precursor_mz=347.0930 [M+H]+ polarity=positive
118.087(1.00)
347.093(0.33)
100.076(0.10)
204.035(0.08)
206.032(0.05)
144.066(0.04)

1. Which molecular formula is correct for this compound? C15H20Cl2N2O3
2. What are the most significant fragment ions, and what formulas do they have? 204.035 C9H12Cl2N+, 144.066 C6H10NO3+, 118.087 C5H12NO2+, 100.076 C5H10NO+
3. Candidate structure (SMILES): Clc1cccc(Cl)c1C(C)CNC(=O)N1CC(O)CC1CO
4. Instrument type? Bruker timsTOF Pro 2
5. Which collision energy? 20 eV
6. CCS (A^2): 173.2
